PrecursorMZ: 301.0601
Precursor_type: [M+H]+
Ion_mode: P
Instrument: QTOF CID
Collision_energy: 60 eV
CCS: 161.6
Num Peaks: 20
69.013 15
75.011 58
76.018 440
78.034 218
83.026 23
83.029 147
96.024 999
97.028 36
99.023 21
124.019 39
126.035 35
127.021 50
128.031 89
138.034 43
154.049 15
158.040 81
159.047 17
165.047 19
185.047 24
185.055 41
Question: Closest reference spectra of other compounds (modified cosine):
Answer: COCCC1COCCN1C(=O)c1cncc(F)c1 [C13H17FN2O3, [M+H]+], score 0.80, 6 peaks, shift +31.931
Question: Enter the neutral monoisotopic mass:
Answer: 300.0522
Question: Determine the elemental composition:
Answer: C13H8F4N2O2
Question: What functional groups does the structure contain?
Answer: amide; phenol; benzene ring; pyridine; trifluoromethyl; aryl fluoride
Question: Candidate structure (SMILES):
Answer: c1(O)ccc(NC(=O)c2cccnc2C(F)(F)F)c(F)c1
